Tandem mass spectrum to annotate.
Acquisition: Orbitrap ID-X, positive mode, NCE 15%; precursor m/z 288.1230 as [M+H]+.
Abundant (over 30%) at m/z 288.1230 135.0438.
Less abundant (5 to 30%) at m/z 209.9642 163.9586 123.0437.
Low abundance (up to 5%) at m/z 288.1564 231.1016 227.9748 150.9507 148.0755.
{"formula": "C16H17NO4", "smiles": "c1c(C)oc(C)c1C(=O)N(C)Cc1ccc(C(=O)O)cc1"}
